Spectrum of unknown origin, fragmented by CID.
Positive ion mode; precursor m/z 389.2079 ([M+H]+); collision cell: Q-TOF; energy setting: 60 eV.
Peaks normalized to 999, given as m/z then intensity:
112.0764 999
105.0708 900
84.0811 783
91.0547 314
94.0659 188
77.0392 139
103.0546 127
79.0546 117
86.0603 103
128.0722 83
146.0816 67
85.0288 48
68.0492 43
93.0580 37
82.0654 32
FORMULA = C21H28N2O5
SMILES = O=C(O)CC1CN(C(=O)C2CCN(C(=O)CCc3ccccc3)CC2)CCO1
NAME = 2-{4-[1-(3-phenylpropanoyl)piperidine-4-carbonyl]morpholin-2-yl}acetic acid
